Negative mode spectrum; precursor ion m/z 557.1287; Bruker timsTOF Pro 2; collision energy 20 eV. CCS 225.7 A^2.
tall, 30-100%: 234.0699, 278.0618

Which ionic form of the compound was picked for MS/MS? [2M-H]-
Formula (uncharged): C12H13N3O3S
